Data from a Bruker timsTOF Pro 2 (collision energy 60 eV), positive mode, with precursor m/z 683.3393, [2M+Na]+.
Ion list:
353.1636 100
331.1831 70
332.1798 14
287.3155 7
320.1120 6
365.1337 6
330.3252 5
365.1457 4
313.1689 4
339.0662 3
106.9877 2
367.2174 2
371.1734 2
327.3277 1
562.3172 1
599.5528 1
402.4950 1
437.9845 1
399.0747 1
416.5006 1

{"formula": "C19H23FN2O2", "groups": "benzene ring, aryl fluoride", "smiles": "CC(=Cc1nnc(C2CCOC2C(C)(C)C)o1)c1ccccc1F"}
